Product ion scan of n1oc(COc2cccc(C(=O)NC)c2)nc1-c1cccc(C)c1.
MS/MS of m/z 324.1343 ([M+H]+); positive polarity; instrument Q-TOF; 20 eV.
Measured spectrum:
dominant [30-100%]	164.071 293.093
intermediate [5-30%]	136.077 145.077 237.103 265.098 267.114 324.135
minor [0-5%]	79.055 161.024 209.108
